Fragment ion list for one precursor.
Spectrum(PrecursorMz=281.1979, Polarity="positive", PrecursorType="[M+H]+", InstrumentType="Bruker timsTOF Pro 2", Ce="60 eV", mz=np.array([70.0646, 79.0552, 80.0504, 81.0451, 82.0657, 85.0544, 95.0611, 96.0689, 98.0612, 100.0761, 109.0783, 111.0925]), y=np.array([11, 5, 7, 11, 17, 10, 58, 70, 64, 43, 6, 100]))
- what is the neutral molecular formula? C14H24N4O2
- What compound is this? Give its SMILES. CC(C)c1nccn1CCC(=O)NCC1CNCCO1
- Name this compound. N-[(morpholin-2-yl)methyl]-3-[2-(propan-2-yl)-1H-imidazol-1-yl]propanamide
